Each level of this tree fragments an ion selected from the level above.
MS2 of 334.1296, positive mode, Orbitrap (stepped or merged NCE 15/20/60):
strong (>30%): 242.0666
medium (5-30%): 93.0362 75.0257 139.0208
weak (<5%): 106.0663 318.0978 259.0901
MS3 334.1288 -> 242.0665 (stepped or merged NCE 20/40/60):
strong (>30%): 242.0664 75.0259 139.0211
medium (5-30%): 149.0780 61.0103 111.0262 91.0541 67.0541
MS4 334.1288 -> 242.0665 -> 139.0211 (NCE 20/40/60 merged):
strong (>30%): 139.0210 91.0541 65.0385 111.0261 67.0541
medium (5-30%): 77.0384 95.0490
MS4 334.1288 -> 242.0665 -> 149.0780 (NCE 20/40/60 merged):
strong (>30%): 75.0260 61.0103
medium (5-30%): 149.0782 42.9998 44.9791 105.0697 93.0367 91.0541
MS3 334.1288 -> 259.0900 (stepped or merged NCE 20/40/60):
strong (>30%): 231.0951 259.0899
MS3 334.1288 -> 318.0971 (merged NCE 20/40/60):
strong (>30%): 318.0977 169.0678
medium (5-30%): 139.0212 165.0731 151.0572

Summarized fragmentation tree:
C17H24NO2SSi+ -(C7H8)-> C10H16NO2SSi+ -(CH3NO2S)-> C9H13Si+
C17H24NO2SSi+ -(CH4)-> C16H20NO2SSi+
1. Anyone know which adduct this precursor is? [M+H]+
2. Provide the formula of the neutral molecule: C17H23NO2SSi
3. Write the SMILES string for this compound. c1cc(C)ccc1S(=O)(=O)NC[Si](C)(C)Cc1ccccc1
